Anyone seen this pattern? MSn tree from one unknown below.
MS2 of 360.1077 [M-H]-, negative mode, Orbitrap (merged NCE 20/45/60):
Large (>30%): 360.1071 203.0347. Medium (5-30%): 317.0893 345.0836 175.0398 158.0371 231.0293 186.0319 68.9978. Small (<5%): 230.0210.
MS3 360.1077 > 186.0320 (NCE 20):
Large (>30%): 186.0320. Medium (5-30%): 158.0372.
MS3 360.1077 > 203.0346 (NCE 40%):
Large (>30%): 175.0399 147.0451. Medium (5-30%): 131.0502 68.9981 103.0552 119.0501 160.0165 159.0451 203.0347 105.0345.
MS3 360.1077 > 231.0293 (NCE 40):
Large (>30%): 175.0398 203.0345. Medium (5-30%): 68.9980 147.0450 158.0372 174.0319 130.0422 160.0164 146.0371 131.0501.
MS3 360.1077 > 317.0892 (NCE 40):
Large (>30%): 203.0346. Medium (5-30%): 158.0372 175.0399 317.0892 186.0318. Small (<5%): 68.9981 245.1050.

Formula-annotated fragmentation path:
C18H18NO7- -(C7H12NO4)-> C11H6O3-
C18H18NO7- -(C7H11NO3)-> C11H7O4-
C18H18NO7- -(C6H11NO2)-> C12H7O5-
C18H18NO7- -(C2H3O)-> C16H15NO6-
Formula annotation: C18H19NO7. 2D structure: COc1cc2c(C)c(CC(=O)N3CCOCC3)c(=O)oc2c(C=O)c1O.
